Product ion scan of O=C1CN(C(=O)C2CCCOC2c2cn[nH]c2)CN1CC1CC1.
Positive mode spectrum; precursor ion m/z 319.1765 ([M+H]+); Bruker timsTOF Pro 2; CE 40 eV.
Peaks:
# > 30 %
81.0447 107.0605 135.0921
# 5–30 %
80.0496 93.0577 95.0242 108.0810 111.0444 119.0605 120.0684 133.0764 179.0821
Collision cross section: 180.3
